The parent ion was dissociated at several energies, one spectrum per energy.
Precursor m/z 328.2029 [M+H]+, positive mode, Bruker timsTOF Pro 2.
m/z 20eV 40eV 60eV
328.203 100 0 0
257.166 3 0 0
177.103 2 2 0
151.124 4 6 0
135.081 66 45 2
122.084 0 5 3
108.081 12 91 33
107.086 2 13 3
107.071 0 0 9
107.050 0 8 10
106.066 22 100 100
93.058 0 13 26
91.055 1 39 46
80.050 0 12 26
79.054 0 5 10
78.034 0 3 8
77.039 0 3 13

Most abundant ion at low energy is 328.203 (C19H26N3O2+); at high energy it is 106.066 (C7H8N+).
Question: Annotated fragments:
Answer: 135.081 C9H11O+, 108.081 C7H10N+, 107.086 C8H11+, 107.050 C7H7O+, 106.066 C7H8N+, 93.058 C6H7N+, 91.055 C7H7+, 80.050 C5H6N+
Question: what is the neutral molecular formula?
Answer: C19H25N3O2
Question: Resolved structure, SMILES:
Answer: CCOc1ccccc1CNC(=O)N(CC)C(C)c1cccnc1
